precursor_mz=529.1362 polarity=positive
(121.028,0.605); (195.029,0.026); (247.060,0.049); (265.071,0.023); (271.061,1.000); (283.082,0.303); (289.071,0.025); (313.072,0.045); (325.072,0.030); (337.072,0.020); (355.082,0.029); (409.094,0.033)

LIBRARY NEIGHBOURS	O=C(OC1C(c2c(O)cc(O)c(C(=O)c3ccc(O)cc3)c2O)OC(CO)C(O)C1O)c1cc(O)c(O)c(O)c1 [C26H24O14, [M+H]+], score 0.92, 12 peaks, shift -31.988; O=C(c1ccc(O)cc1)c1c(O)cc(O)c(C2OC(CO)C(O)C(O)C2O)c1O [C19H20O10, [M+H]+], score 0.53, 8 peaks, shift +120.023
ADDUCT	[M+H]+
FORMULA	C26H24O12
SMILES	O=C(OC1C(c2c(O)cc(O)c(C(=O)c3ccc(O)cc3)c2O)OC(CO)C(O)C1O)c1ccc(O)cc1
INSTRUMENT	Orbitrap ID-X
COLLISION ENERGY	20% (normalized)
